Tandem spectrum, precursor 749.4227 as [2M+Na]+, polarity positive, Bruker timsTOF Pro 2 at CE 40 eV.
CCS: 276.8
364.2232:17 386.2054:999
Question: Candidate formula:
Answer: C19H29N3O4
Question: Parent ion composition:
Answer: C38H58N6NaO8+
Question: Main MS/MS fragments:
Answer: 386.2054 C19H29N3NaO4+
